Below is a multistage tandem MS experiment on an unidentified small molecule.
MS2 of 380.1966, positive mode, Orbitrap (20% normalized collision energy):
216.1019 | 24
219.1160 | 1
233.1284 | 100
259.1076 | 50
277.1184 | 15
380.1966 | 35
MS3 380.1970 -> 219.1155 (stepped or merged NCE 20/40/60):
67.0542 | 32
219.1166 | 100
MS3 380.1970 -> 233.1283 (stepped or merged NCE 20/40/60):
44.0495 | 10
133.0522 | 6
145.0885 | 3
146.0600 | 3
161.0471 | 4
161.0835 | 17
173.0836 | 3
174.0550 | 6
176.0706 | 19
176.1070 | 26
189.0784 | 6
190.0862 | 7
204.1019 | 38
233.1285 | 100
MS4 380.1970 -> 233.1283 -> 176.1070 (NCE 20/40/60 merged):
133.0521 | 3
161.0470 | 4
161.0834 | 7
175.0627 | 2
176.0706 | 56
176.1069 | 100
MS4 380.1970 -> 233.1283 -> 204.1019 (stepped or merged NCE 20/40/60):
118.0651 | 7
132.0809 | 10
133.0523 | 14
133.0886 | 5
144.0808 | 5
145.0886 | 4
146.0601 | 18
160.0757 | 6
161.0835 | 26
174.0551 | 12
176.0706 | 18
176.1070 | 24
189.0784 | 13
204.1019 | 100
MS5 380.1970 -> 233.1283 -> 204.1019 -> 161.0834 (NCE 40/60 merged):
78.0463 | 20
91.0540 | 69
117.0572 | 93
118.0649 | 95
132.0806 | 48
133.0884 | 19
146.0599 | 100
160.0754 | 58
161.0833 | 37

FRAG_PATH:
C22H26N3O3+ -(C9H9NO)-> C13H17N2O2+ -(C2H3NO)-> C11H14NO+
C22H26N3O3+ -(C9H9NO)-> C13H17N2O2+ -(CH3N)-> C12H14NO2+ -(C2H3O)-> C10H11NO+
Ion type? [M+H]+
Which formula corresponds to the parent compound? C22H25N3O3
Report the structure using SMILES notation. COc1ccc2c(c1)C1(CCN(C(=O)NCCc3ccccc3)C1)C(=O)N2C
Name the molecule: 5-METHOXY-1-METHYL-2-OXO-N-(2-PHENYLETHYL)-1,2-DIHYDROSPIRO[INDOLE-3,3'-PYRROLIDINE]-1'-CARBOXAMIDE
